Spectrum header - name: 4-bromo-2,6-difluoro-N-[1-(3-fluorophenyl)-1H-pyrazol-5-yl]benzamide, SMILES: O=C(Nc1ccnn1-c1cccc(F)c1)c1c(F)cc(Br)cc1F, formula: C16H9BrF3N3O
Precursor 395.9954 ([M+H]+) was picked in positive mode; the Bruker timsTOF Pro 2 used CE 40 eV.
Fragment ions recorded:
179.062 / 6%
218.926 / 100% = C7H2BrF2O+
395.996 / 4% = C16H10BrF3N3O+
